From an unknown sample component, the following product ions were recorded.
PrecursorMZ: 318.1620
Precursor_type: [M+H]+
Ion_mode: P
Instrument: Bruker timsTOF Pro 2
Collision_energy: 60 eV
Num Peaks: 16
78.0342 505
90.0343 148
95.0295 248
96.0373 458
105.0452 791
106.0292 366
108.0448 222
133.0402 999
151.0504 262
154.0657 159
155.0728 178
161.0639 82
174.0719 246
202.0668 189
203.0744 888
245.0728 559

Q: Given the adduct [M+H]+, what is the neutral mass? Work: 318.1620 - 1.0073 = 317.1547 Da.
Candidates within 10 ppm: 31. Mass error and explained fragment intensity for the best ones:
C17H20FN3O2 +2.4 ppm, 100%
C12H21ClFN7 +5.1 ppm, 79%
C10H17F2N9O +7.3 ppm, 87%
Result: C17H20FN3O2 explains the most MS/MS signal at +2.4 ppm, RDBE 9.
Can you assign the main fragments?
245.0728 C13H10FN2O2+, loss of diethylamine (C4H11N)
203.0744 C12H10FNO+, loss of C5H11N2O
151.0504 C7H7N2O2+, loss of C10H14FN
106.0292 C6H4NO+, loss of C11H17FN2O
105.0452 C6H5N2+, loss of C11H16FNO2
96.0373 C6H5F+, loss of C11H16N3O2
78.0342 C5H4N+, loss of C12H17FN2O2
Hence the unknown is CCN(CC)C(=O)NCc1ccc(Oc2ccc(F)cc2)nc1, corresponding to C17H20FN3O2.
